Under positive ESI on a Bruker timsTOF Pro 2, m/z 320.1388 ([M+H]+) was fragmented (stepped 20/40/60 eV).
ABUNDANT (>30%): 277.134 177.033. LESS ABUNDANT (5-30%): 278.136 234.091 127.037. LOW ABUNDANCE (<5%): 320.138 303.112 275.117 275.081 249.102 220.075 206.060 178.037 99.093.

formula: C14H17F4N3O
smiles: NC(=O)N1CCCN(Cc2cc(F)cc(C(F)(F)F)c2)CC1
